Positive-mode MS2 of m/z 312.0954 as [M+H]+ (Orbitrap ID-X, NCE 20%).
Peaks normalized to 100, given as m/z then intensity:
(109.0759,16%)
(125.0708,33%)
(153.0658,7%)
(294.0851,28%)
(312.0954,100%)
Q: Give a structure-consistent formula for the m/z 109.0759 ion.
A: C6H9N2+
Q: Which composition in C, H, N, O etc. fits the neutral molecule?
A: C14H12F3N3O2
Q: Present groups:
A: amide, benzene ring, pyrimidine, trifluoromethyl
Q: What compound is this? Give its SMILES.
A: Cc1cc(C)nc(C(=O)Nc2ccc(OC(F)(F)F)cc2)n1
Q: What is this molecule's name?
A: 4,6-Dimethyl-N-[4-(trifluoromethoxy)phenyl]pyrimidine-2-carboxamide
